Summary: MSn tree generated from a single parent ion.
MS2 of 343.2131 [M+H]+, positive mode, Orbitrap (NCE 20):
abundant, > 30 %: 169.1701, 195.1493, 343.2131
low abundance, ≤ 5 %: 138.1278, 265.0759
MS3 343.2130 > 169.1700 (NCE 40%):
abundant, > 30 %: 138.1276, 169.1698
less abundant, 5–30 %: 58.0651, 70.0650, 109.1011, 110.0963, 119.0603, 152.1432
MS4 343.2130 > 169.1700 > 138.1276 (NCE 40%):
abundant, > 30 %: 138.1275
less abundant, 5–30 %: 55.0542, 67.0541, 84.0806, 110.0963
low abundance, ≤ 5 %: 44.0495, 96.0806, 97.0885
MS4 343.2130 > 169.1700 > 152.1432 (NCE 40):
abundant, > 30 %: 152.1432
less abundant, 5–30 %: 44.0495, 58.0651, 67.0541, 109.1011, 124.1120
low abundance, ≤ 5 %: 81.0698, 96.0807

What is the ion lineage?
C19H27N4O2+ -(C9H6N2O2)-> C10H21N2+ -(CH5N)-> C9H16N+
C19H27N4O2+ -(C9H6N2O2)-> C10H21N2+ -(H3N)-> C10H18N+
1. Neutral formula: C19H26N4O2
2. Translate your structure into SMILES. c12cccc(NC(=O)N3CCCC4(CCN(C)CC4)C3)c1nc(C)o2
